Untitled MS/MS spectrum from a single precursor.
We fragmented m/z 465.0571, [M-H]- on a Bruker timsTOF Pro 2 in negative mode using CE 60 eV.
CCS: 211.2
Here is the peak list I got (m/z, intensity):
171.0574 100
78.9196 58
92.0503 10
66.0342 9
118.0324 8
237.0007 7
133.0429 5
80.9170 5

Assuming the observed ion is [M-H]-, M is 465.0571 + 1.0073 = 466.0644 Da.
The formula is C22H19BrN4O3 (+0.7 ppm, RDBE 15).
Sub-formulas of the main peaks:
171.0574 C10H7N2O-, loss of C12H11BrN2O2
118.0324 C7H4NO-, loss of C15H14BrN3O2
92.0503 C6H6N-, loss of C16H12BrN3O3
78.9196 Br-, loss of C22H18N4O3; bromide
66.0342 C4H4N-, loss of C18H14BrN3O3
Bond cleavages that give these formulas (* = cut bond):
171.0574 *c1ccc(=O)n(-c2ccccc2)n1
Correct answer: O=C(NC1CCCN(c2ccc(Br)cc2)C1=O)c1ccc(=O)n(-c2ccccc2)n1 with formula C22H19BrN4O3
